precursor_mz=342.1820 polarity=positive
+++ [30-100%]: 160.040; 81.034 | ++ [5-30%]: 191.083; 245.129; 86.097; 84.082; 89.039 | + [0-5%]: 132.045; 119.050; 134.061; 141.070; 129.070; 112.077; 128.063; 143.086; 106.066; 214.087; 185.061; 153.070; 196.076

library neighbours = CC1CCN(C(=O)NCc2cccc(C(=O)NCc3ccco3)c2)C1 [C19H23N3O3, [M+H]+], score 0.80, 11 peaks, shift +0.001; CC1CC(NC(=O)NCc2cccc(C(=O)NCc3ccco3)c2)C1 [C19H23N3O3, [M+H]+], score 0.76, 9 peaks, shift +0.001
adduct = [M+H]+
formula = C19H23N3O3
smiles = CN(C(=O)NCc1cccc(C(=O)NCc2ccco2)c1)C1CCC1
name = 3-({[cyclobutyl(methyl)carbamoyl]amino}methyl)-N-[(furan-2-yl)methyl]benzamide
instrument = Bruker timsTOF Pro 2
collision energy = 40 eV
ccs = 189.4
